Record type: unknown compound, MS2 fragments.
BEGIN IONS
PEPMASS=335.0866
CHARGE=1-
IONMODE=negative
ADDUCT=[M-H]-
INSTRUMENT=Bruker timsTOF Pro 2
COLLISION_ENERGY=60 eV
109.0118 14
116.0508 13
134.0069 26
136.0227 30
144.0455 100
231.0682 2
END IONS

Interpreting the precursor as [M-H]- gives M = 335.0866 + 1.0073, i.e. 336.0939 Da.
The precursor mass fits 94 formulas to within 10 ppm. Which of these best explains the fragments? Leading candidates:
C16H17FN2O3S -1.5 ppm, 99%
C10H18FN6O2PS +1.5 ppm, 100%
C19H16N2O2S +1.9 ppm, 99%
C9H14F2N8O2S +3.1 ppm, 100%
Parsimony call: C19H16N2O2S (+1.9 ppm, RDBE 13) beats C9H14F2N8O2S, which covers the fragments equally but needs more heteroatom kinds.
Fragment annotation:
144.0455 C9H6NO-, loss of C10H9NOS
136.0227 C7H6NS-, loss of C12H9NO2
134.0069 C7H4NS-, loss of C12H11NO2
116.0508 C8H6N-, loss of C11H9NO2S
109.0118 C6H5S-, loss of C13H10N2O2
Product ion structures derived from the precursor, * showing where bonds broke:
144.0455 *c1cc2ccccc2c(=O)[nH]1
109.0118 *Sc1ccccc1*
Annotated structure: N-(3,4-dihydro-2H-1-benzothiopyran-4-yl)-1-oxo-1,2-dihydroisoquinoline-3-carboxamide (C19H16N2O2S), O=c1[nH]c(C(=O)NC2CCSc3ccccc32)cc2ccccc12
